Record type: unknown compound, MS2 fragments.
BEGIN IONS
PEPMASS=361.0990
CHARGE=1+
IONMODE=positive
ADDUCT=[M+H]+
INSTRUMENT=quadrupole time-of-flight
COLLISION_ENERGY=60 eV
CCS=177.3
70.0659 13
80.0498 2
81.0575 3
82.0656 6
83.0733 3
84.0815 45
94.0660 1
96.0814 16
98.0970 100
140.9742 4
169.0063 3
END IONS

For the [M+H]+ case the neutral comes to 361.0990 - 1.0073 = 360.0917 Da.
Accurate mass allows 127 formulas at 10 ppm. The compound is C15H21ClN2O4S (+1.9 ppm, 6 rings plus double bonds).
Fragment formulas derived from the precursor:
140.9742 C6H2ClO2+, loss of C9H20N2O2S
98.0970 C6H12N+, loss of C9H10ClNO4S
96.0814 C6H10N+, loss of C9H12ClNO4S
84.0815 C5H10N+, loss of C10H12ClNO4S
83.0733 C5H9N+, loss of C10H13ClNO4S
82.0656 C5H8N+, loss of C10H14ClNO4S
70.0659 C4H8N+, loss of C11H14ClNO4S; pyrrolinium (proline/pyrrolidine immonium)
What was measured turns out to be CN1CCCC1CN(C)S(=O)(=O)c1cc2c(cc1Cl)OCCO2, i.e. C15H21ClN2O4S.
